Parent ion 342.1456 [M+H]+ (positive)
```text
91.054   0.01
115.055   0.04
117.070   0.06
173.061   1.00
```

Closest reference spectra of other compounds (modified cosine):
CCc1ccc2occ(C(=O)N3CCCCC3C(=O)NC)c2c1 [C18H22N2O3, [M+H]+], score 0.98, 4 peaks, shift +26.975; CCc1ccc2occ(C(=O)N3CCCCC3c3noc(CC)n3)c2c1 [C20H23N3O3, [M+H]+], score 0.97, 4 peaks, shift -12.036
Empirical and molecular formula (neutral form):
C18H19N3O4
Suggested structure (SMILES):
Cc1nnc(C2COCCN2C(=O)c2oc3c(C)cccc3c2C)o1
Instrument:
Bruker timsTOF Pro 2
Collision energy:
40 eV
Collision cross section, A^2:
181.8
